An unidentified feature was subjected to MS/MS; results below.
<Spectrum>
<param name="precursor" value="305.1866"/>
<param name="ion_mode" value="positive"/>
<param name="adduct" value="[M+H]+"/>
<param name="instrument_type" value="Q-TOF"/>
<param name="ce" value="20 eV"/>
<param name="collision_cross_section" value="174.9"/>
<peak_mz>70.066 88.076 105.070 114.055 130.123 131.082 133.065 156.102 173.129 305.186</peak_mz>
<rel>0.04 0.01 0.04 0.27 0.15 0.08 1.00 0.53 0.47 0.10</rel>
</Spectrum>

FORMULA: C17H24N2O3
SMILES: CC(C)OC1CCN(C(=O)NC2CCOc3ccccc32)C1
NAME: (3R)-N-(3,4-dihydro-2H-1-benzopyran-4-yl)-3-(propan-2-yloxy)pyrrolidine-1-carboxamide
